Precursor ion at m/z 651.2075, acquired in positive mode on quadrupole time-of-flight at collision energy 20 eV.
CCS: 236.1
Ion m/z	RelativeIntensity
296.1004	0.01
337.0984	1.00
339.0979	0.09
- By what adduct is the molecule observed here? [2M+Na]+
- What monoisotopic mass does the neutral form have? 314.1089
- What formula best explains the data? C17H18N2O2S
- Top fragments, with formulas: 337.0984 C17H18N2NaO2S+
